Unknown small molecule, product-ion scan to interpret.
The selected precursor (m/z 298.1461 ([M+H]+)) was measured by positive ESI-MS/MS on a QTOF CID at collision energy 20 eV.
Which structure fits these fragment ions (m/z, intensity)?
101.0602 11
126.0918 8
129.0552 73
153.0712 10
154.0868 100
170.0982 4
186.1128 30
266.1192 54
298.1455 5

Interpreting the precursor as [M+H]+ gives M = 298.1461 - 1.0073, i.e. 297.1388 Da.
Note: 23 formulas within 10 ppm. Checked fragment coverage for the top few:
C15H23NO3S -3.5 ppm, 77%
C15H20FNO4 +4.0 ppm, 100%
C9H21FN5O3P +7.5 ppm, 78%
C18H19NO3 +7.8 ppm, 77%
C8H17F2N7O3 +9.2 ppm, 70%
Formula C15H20FNO4 matches the most product ion signal (+4.0 ppm, 6 rings plus double bonds).
My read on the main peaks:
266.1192 C14H17FNO3+, loss of methanol (CH4O)
186.1128 C9H16NO3+, loss of C6H5FO
170.0982 C9H13FNO+, loss of C6H8O3
154.0868 C8H12NO2+, loss of C7H9FO2
153.0712 C9H10FO+, loss of C6H11NO3
129.0552 C6H9O3+, loss of C9H12FNO
126.0918 C7H12NO+, loss of C8H9FO3
101.0602 C5H9O2+, loss of C10H12FNO2
Pieces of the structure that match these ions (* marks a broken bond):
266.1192 *C(=O)C(C)CC(=O)NCC(C)Oc1ccc(F)cc1
186.1128 *C(C)CNC(=O)CC(C)C(=O)OC
170.0982 *NCC(C)Oc1ccc(F)cc1
154.0868 *C(=O)C(C)CC(=O)NCC(*)C
Conclusion: methyl 3-{[2-(4-fluorophenoxy)propyl]carbamoyl}-2-methylpropanoate, C15H20FNO4, N(CC(C)Oc1ccc(F)cc1)C(=O)CC(C)C(=O)OC.
